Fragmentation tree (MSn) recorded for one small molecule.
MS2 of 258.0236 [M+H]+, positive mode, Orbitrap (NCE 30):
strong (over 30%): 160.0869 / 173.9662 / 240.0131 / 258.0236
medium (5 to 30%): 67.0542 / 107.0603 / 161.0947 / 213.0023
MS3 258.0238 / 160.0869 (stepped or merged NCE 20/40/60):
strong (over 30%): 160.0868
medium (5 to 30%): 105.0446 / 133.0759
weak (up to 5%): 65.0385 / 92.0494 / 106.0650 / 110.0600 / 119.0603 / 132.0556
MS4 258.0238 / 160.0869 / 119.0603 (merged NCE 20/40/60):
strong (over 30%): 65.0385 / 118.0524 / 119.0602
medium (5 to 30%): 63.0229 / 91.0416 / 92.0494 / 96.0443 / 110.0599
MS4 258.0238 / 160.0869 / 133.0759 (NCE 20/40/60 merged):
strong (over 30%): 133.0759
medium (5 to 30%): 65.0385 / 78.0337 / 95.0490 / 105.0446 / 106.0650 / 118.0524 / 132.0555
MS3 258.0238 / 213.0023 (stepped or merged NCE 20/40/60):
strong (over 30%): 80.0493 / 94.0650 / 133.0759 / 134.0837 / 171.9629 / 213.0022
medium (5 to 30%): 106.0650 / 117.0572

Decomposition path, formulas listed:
C9H13BrN3O+, minus BrH3O gives C9H10N3+, minus C2H3N gives C7H7N2+
C9H13BrN3O+, minus BrH3O gives C9H10N3+, minus CHN gives C8H9N2+
C9H13BrN3O+, minus CH3NO gives C8H10BrN2+
formula: C9H12BrN3O
smiles: OC1(CNc2ncncc2Br)CCC1
